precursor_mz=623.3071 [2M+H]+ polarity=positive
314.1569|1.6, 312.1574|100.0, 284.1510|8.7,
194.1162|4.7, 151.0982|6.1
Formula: C15H17N7O
Precursor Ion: C30H35N14O2+
Groups: amide; benzene ring
Name: 2-(1H-1,2,3-benzotriazol-1-yl)-1-{3-ethyl-5H,6H,7H,8H-[1,2,4]triazolo[4,3-a]pyrazin-7-yl}ethan-1-one
Smiles: CCc1nnc2n1CCN(C(=O)Cn1nnc3ccccc31)C2
Instrument: Bruker timsTOF Pro 2
Collision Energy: 40 eV
Ccs: 223.2
